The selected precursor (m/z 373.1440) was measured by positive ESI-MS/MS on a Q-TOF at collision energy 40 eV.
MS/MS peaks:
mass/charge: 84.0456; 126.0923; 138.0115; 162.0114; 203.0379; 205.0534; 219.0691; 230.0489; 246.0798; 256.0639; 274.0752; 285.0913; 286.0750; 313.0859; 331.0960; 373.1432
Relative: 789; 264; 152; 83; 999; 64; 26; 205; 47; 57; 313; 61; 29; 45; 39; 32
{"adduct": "[M+H]+", "neutral_mass": "372.1353", "precursor_ion": "C19H22ClN4O2+", "formula": "C19H21ClN4O2", "groups": "amide, lactam, benzene ring, pyrimidine, aryl chloride", "smiles": "Cc1cc(C(=O)NC2CCN(C(C)C)C2=O)nc(-c2ccc(Cl)cc2)n1"}
